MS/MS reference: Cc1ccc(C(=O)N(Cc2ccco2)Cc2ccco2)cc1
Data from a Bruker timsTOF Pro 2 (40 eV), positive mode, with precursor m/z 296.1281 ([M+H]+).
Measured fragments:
ms2 <- data.frame(masses = c(81.0341, 91.0549, 119.0496),
  heights = c(70, 34, 100))
